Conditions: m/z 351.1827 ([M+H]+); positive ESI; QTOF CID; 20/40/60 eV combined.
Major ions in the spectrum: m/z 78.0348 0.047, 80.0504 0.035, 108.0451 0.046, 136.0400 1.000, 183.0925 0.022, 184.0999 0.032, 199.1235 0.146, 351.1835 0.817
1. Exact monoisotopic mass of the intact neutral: 350.1743
2. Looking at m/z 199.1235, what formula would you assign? C13H15N2+
3. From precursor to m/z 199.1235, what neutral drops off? C7H8N2O2
4. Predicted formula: C20H22N4O2
5. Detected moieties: amide, benzene ring, pyridine, piperidine, imidazole
6. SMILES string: Cc1ccc2[nH]c(C3CCCN(C(=O)c4cccn(C)c4=O)C3)nc2c1
7. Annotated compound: 1-methyl-3-[3-(5-methyl-1H-1,3-benzodiazol-2-yl)piperidine-1-carbonyl]-1,2-dihydropyridin-2-one
